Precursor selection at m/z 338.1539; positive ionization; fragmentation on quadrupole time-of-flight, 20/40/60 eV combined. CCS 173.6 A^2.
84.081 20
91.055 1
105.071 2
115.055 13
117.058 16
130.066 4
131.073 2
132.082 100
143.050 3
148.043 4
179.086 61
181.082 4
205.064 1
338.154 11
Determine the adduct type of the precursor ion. [M+H]+
Computed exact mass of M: 337.1460
Possible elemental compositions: C16H23N3O3S (+1.8 ppm), C11H18F3N7O2 (-2.3 ppm), C12H22F2N5O2P (-3.8 ppm), C13H27N3O3S2 (-8.2 ppm); 47 CHNOPSFCl formulas within 10 ppm
What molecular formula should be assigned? C16H23N3O3S
Q: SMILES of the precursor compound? CNS(=O)(=O)C1CCCN(C(=O)C2(N)Cc3ccccc3C2)C1
Identity: 1-(2-amino-2,3-dihydro-1H-indene-2-carbonyl)-N-methylpiperidine-3-sulfonamide
